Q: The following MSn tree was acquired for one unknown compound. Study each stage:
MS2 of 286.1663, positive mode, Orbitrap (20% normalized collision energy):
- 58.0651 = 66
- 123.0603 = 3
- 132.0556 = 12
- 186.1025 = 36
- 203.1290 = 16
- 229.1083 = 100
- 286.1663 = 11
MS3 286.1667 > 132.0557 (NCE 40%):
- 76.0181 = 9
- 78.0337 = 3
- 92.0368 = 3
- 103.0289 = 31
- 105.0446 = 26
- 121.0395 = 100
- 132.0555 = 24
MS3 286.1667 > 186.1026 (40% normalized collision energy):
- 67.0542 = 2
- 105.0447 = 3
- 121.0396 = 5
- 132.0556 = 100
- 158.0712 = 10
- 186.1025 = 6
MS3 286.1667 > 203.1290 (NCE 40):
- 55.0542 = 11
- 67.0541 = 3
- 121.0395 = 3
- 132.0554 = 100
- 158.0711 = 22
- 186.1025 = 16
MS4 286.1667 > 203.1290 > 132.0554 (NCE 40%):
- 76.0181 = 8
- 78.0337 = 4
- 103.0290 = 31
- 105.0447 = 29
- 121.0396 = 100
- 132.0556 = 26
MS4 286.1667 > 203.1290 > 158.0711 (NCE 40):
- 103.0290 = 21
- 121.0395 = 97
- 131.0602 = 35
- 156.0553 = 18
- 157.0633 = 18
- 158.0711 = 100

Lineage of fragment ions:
C15H20N5O+ -(C8H14N2O)-> C7H6N3+
C15H20N5O+ -(C4H8N2O)-> C11H12N3+
C15H20N5O+ -(C4H5NO)-> C11H15N4+ -(C4H9N)-> C7H6N3+
C15H20N5O+ -(C4H5NO)-> C11H15N4+ -(C2H7N)-> C9H8N3+
Question: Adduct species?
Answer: [M+H]+
Question: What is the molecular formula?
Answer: C15H19N5O
Question: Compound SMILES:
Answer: C(=O)(NC1CC1)NC1CCN(c2ccc(C#N)cn2)CC1
